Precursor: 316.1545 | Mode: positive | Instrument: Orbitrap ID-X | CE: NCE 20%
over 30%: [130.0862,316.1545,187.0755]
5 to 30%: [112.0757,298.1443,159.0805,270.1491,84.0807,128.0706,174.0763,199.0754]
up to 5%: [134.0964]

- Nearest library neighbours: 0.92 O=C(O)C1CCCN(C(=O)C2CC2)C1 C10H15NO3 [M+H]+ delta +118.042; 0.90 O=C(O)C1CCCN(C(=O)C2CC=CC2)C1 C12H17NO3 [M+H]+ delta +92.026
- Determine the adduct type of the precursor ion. [M+H]+
- Formula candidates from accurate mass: C10H23ClFN5O3 (-0.4 ppm), C18H21NO4 (+0.5 ppm), C10H25N3O6S (+2.6 ppm), C19H22FNS (+4.8 ppm); 17 CHNOPSFCl formulas within 5 ppm
- Which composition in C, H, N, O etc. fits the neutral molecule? C18H21NO4
- Neutral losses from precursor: H2O (water) to 298.1443, CH2O2 (formic acid (or H2O + CO)) to 270.1491
- Give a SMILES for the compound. OC(=O)C1CCCN(C(=O)Cc2coc3c(C)c(C)ccc23)C1
